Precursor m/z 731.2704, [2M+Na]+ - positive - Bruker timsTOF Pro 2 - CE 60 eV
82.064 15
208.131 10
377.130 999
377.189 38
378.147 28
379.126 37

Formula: C20H22N2O2S
Fragments: 377.130 C20H22N2NaO2S+
Rdbe: 11
Smiles: c1(C(C)CC)ccc(S(=O)(=O)NCc2nccc3ccccc23)cc1
